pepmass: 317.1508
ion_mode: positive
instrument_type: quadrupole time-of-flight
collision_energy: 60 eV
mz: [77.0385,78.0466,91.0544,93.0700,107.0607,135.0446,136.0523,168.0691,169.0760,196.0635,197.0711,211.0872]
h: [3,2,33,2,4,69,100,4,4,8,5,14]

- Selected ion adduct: [M+H]+
- Neutral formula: C17H20N2O4
- Canonical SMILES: CCOC(=O)c1ccc(NCc2cccc(OC)c2OC)cn1
